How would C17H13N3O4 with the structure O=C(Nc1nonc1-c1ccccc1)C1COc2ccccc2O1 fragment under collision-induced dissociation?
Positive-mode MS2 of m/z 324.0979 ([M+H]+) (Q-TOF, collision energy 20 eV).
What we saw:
77.039	8	C6H5+
105.034	6	C7H5O+
120.045	39	C7H6NO+
135.045	100	C8H7O2+
162.067	13	C8H8N3O+
186.079	14
294.100	11
324.099	22	C17H14N3O4+
Collision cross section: 165.7
